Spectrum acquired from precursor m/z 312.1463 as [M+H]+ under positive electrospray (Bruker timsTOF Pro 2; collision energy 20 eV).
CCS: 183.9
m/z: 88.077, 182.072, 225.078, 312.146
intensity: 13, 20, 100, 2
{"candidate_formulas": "C11H20F3N5S (-0.4 ppm), C16H17N5O2 (+2.6 ppm), C14H27Cl2NO2 (-9.2 ppm); 28 CHNOPSFCl formulas within 10 ppm", "formula": "C16H17N5O2", "smiles": "n1c(-c2cccc(C#N)c2)c[nH]c1CNC(=O)N1CCOCC1"}
